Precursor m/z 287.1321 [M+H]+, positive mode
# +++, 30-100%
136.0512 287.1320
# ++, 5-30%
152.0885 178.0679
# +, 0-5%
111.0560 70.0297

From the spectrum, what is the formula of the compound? C12H16F2N4O2
Functional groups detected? urea, morpholine
Connectivity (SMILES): Cc1nnccc1NC(=O)N1CCOCC1CC(F)F
Which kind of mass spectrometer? Bruker timsTOF Pro 2
Energy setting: 20 eV
